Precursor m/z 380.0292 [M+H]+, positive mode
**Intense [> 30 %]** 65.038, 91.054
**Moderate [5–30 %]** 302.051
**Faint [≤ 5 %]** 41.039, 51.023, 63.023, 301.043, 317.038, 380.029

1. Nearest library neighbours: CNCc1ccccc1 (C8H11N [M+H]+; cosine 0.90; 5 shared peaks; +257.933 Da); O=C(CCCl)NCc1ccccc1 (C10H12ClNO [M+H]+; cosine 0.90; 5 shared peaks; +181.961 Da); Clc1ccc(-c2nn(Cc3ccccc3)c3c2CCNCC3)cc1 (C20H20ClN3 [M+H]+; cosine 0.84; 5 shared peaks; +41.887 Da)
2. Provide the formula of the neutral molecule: C16H14ClN3O2S2
3. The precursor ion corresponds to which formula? C16H15ClN3O2S2+
4. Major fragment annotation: 302.051 C15H13ClN3S+, 91.054 C7H7+
5. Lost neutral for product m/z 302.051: CH2O2S
6. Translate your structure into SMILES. CS(=O)(=O)n1nc(-c2ccc(Cl)cc2)nc1SCc1ccccc1
7. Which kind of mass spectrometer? Orbitrap ID-X, MSn scans merged into one pseudo-MS2
8. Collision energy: NCE 20/30/40/60 merged
